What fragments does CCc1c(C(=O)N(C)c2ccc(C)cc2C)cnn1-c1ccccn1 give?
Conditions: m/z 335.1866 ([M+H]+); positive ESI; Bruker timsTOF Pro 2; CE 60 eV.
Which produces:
78.034/100, 145.077/62, 134.097/35, 105.070/28, 172.088/20, 157.064/20, 155.061/19, 200.082/17, 77.039/17, 91.055/14, 131.061/14
